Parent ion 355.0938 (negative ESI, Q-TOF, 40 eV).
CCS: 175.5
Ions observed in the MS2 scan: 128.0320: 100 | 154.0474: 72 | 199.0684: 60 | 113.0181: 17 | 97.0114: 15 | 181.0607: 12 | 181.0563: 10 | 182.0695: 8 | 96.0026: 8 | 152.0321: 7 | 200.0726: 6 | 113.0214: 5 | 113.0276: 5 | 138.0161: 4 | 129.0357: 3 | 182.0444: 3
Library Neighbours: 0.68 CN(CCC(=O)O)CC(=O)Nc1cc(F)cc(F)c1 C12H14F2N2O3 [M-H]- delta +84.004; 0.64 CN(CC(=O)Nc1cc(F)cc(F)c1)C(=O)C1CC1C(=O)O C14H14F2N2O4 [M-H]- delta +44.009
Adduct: [M+HCOO]-
Formula: C15H16F2N2OS
Fragments: 199.0684 C9H9F2N2O-; 181.0563 C9H7F2N2-; 154.0474 C8H6F2N-; 128.0320 C6H4F2N-; 97.0114 C5H5S-
Groups: amide; aniline nitrogen; benzene ring; thiophene; aryl fluoride
Smiles: CC(Nc1ccc(F)c(F)c1)C(=O)NCCc1cccs1
